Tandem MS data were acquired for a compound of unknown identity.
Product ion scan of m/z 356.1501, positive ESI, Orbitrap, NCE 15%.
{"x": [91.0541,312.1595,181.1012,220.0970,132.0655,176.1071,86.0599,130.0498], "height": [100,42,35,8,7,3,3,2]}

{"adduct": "[M+H]+", "formula": "C20H21NO5", "smiles": "O=C(OCc1ccccc1)C1CC(O)CN1C(=O)OCc1ccccc1"}
